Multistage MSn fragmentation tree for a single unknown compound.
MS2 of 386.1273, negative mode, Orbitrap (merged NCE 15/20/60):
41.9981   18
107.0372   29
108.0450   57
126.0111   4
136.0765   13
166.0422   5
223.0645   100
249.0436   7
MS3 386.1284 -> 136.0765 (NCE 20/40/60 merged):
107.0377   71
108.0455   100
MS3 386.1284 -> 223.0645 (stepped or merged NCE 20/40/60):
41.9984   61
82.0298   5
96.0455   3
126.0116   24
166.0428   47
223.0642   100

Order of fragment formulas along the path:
C20H21ClN3O3- -(C12H11ClN2O2)-> C8H10NO-
C20H21ClN3O3- -(C9H9NO2)-> C11H12ClN2O-
{"adduct": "[M-H]-", "formula": "C20H22ClN3O3", "smiles": "CCOc1ccccc1NC(=O)NCC1CC(=O)N(c2ccc(Cl)cc2)C1"}
